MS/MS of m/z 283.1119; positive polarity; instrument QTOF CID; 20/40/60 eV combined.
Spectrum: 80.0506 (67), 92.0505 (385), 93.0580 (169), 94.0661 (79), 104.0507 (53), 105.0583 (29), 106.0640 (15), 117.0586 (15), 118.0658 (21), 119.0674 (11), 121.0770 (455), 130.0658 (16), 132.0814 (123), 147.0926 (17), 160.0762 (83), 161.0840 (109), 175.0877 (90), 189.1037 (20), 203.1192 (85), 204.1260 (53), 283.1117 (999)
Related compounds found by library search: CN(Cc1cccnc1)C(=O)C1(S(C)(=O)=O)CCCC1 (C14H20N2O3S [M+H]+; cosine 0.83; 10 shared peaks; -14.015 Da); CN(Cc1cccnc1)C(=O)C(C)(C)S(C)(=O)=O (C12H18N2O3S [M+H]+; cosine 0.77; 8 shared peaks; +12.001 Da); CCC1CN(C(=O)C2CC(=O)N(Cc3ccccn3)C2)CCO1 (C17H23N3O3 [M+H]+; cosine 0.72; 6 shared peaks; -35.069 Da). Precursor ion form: [M+H]+. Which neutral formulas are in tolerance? C13H18N2O3S (+2.9 ppm), C11H23O4PS (-3.0 ppm), C12H21Cl2FN2 (-6.9 ppm), C13H21ClF2S (+9.1 ppm); 31 CHNOPSFCl formulas within 10 ppm. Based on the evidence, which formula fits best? C13H18N2O3S. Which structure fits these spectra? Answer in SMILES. CN(Cc1cccnc1)C(=O)C1(S(C)(=O)=O)CCC1.
